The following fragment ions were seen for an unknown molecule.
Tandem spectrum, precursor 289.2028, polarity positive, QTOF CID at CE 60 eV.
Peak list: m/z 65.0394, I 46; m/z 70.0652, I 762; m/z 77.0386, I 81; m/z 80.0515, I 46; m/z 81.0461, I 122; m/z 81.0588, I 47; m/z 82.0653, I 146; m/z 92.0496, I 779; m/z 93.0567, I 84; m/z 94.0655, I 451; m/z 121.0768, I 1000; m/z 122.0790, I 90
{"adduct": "[M+H]+", "neutral_mass": "288.1950", "precursor_ion": "C16H25N4O+", "formula": "C16H24N4O", "groups": "amide, secondary amine, tertiary amine, pyridine, piperidine, pyrrolidine", "smiles": "O=C(NC1CCN(Cc2cccnc2)CC1)C1CCCN1"}
